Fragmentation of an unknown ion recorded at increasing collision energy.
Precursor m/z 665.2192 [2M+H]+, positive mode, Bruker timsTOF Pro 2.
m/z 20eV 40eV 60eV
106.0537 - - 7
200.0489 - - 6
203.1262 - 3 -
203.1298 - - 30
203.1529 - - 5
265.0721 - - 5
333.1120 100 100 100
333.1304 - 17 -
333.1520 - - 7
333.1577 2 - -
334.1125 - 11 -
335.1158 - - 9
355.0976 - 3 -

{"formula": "C14H16N6O2S", "smiles": "O=S(=O)(c1c[nH]cn1)N1CCCC(c2nnc3ccccn23)C1"}
